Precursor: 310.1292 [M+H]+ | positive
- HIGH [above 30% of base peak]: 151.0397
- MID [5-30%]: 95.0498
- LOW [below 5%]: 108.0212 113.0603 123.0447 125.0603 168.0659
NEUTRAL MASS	309.1212
FORMULA	C15H19NO6
FRAGMENTS	151.0397 C8H7O3+; 95.0498 C6H7O+
RDBE	7
SMILES	COc1ccc(C(=O)NC2(CC(=O)O)CCOCC2)c(O)c1
INSTRUMENT	Bruker timsTOF Pro 2
COLLISION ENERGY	40 eV
CCS	169.4
